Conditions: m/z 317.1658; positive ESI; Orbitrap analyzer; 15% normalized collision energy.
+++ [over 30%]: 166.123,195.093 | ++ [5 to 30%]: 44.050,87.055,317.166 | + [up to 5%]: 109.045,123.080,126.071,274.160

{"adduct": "[M+H]+", "formula": "C18H21FN2O2", "smiles": "Cc1cc(C)cc(OCCNC(=O)NCc2ccc(F)cc2)c1"}
